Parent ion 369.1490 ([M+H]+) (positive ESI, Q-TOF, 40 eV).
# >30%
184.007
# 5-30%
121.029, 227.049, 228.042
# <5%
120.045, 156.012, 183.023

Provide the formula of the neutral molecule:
C17H24N2O5S
Product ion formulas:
184.007 C7H6NO3S+; 121.029 C7H5O2+; 120.045 C7H6NO+
Resolved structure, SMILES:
NS(=O)(=O)c1ccc(C(=O)N2CCOCC2C2CCCCC2O)cc1
